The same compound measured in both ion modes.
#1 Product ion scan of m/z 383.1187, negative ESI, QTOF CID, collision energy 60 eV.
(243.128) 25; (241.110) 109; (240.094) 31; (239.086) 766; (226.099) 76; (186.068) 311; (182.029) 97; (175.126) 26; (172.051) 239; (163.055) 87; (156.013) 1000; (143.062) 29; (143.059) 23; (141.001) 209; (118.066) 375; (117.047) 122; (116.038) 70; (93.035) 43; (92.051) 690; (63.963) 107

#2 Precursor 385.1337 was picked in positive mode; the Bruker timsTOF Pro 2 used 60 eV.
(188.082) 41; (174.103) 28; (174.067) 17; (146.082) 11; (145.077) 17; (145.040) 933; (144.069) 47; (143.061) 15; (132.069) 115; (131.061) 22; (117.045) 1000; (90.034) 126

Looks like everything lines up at 384.1260 from 383.1187 as [M-H]-, 384.1264 from 385.1337 as [M+H]+ neutral.
1. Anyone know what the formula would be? C19H20N4O3S
2. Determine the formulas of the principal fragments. from the [M+H]+ precursor, 188.082 C10H10N3O+, 145.040 C8H5N2O+, 117.045 C7H5N2+, 90.034 C6H4N+
3. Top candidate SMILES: C1(NS(=O)(=O)c2ccccc2)CCN(C(=O)c2ccc3[nH]cnc3c2)CC1
4. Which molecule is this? N-[1-(1H-1,3-benzodiazole-5-carbonyl)piperidin-4-yl]benzenesulfonamide
